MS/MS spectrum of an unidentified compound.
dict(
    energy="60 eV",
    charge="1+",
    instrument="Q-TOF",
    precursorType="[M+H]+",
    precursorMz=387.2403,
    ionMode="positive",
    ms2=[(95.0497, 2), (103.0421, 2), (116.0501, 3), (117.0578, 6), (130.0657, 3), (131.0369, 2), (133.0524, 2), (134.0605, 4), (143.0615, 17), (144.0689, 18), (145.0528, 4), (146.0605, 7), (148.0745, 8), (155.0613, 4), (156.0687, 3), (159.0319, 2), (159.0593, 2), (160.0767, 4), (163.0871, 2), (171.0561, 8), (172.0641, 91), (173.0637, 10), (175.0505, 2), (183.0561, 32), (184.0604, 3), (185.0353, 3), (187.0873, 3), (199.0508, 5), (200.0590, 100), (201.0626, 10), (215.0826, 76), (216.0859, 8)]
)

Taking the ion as [M+H]+, the neutral mass is 387.2403 - 1.0073 = 386.2330 Da.
Entry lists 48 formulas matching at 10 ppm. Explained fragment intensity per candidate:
C21H30N4O3 +3.2 ppm, 87%
C16H31ClN8O +5.4 ppm, 64%
C15H31N8O2P +5.9 ppm, 59%
On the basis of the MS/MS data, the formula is C21H30N4O3 (+3.2 ppm; 9 rings and double bonds).
Assigned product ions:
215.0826 C12H11N2O2+, loss of C9H20N2O
200.0590 C11H8N2O2+, loss of C10H23N2O
183.0561 C11H7N2O+, loss of C10H24N2O2
172.0641 C10H8N2O+, loss of C11H23N2O2
144.0689 C9H8N2+, loss of C12H23N2O3
ID: COc1ccccc1-n1ncc(C(=O)N2CCN(CC(C)(C)O)CC2C)c1C  FORMULA: C21H30N4O3
